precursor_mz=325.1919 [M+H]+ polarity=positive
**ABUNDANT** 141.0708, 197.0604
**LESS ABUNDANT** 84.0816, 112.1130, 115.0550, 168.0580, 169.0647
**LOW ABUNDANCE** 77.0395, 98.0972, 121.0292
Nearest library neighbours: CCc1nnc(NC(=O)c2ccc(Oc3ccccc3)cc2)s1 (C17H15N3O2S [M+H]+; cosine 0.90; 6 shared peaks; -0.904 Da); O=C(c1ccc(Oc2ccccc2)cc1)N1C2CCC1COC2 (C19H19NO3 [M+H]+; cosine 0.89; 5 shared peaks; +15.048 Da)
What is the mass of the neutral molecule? 324.1838
Which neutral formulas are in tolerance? C20H24N2O2 (+2.6 ppm), C15H25ClN6 (+5.2 ppm), C13H29FN4S2 (+8.8 ppm), C17H25F5 (-9.3 ppm); 28 CHNOPSFCl formulas within 10 ppm
Formula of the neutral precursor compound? C20H24N2O2
Do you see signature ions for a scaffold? 77.0395 = phenyl
What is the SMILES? C1CCC(CNC(=O)c2ccccc2Oc2ccccc2)N1CC
Instrument: Bruker timsTOF Pro 2
Collision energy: 60 eV
Collision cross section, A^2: 180.3
